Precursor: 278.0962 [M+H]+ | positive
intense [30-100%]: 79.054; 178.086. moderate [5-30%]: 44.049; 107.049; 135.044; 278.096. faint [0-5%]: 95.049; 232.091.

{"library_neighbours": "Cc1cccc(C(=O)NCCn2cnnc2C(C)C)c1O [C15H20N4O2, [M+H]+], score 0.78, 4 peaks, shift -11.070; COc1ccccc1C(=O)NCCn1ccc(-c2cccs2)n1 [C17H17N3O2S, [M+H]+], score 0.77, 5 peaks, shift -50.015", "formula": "C13H15N3O2S", "fragments": "232.091 C12H14N3S+, 178.086 C10H12NO2+, 135.044 C8H7O2+, 107.049 C7H7O+, 79.054 C6H7+, 44.049 C2H6N+", "smiles": "Cc1nnc(CN(C)C(C(=O)O)c2ccccc2)s1", "instrument": "Orbitrap ID-X", "collision_energy": "NCE 15/20/60 merged"}
